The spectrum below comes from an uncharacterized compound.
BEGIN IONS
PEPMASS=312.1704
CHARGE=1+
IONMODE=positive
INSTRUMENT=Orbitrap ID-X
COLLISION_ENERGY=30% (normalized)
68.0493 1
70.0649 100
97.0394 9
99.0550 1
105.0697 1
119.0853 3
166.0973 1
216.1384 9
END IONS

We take [M+H]+, so the intact neutral weighs 312.1704 - 1.0073 = 311.1631 Da.
Neutral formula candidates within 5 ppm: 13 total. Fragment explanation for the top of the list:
C8H19F2N9O2 +0.5 ppm, 99%
C18H21N3O2 -0.8 ppm, 100%
C9H23FN7O2P -1.2 ppm, 96%
C11H18FN9O +4.1 ppm, 100%
C15H22FN3O3 -4.5 ppm, 100%
Tied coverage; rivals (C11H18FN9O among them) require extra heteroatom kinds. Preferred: C18H21N3O2, -0.8 ppm, RDBE 10.
Going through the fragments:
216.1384 C14H18NO+, loss of C4H4N2O
119.0853 C9H11+, loss of C9H11N3O2
97.0394 C4H5N2O+, loss of C14H17NO
70.0649 C4H8N+, loss of C14H14N2O2; pyrrolinium (proline/pyrrolidine immonium)
Proposed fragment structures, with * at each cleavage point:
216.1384 *C1CCN(C(=O)CCc2cccc(C)c2)C1
119.0853 *CCc1cccc(C)c1
97.0394 *Oc1ncccn1
70.0649 *C1CCN(*)C1
The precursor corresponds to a C18H21N3O2 species with structure Cc1cccc(CCC(=O)N2CCC(Oc3ncccn3)C2)c1.
